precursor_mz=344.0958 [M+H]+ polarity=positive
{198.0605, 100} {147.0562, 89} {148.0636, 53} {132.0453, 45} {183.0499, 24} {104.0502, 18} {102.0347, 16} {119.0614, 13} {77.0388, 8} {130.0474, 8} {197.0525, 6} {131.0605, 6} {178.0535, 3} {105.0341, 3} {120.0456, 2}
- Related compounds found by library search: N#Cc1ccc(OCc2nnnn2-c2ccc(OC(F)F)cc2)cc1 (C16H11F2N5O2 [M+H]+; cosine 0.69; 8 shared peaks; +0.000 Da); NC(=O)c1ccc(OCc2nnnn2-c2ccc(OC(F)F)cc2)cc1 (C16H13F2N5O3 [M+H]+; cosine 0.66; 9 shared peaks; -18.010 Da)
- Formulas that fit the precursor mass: C16H11F2N5O2 (+1.3 ppm), C10H21N3O6S2 (+3.9 ppm), C10H13F4N5O4 (-5.4 ppm); 84 CHNOPSFCl formulas within 10 ppm
- What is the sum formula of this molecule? C16H11F2N5O2
- Can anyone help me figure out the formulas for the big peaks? 77.0388 C6H5+
- Precursor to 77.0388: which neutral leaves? C10H7F2N5O2
- Does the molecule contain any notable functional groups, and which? nitrile; benzene ring
- Assigned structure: N#Cc1ccccc1OCc1nnnn1-c1ccc(OC(F)F)cc1
- Instrument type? Bruker timsTOF Pro 2
- Energy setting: 40 eV
- CCS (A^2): 175.5
